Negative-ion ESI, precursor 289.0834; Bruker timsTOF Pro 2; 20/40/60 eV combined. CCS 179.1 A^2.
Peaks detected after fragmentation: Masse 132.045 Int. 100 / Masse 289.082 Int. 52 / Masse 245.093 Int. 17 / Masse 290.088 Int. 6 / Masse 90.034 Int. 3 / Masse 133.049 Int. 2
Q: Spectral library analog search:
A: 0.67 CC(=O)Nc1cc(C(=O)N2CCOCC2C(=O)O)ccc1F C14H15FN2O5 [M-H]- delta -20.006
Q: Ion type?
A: [M-H]-
Q: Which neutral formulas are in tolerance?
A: C20H12F2 (-0.1 ppm), C7H20ClN4O4P (-1.4 ppm), C14H14N2O5 (+1.4 ppm), C7H19FN4O3S2 (+8.3 ppm); 43 CHNOPSFCl formulas within 10 ppm
Q: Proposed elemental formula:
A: C14H14N2O5
Q: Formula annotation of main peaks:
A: 245.093 C13H13N2O3-; 132.045 C8H6NO-
Q: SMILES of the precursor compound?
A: Cc1ccc2oc(C(=O)N3CCOC(C(=O)O)C3)cc2n1
